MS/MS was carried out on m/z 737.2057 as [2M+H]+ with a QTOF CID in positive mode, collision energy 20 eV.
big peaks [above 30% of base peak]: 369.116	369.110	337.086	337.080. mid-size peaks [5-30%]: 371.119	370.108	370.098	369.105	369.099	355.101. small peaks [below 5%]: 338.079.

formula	C19H16N2O6
fragments	369.110 C19H17N2O6+
